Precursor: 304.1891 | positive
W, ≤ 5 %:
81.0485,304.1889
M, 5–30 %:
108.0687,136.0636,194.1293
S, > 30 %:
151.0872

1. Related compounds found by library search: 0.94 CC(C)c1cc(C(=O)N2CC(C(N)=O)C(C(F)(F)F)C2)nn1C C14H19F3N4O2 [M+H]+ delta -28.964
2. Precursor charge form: [M+H]+
3. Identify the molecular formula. C14H21N7O
4. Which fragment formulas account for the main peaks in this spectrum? 194.1293 C10H16N3O+, 151.0872 C8H11N2O+, 136.0636 C5H6N5+, 108.0687 C6H8N2+
5. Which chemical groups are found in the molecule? amide, pyrazole
6. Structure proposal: CC(C)c1cc(C(=O)NC(C)c2nnnn2C2CC2)nn1C
7. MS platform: Bruker timsTOF Pro 2
8. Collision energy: 20/40/60 eV combined
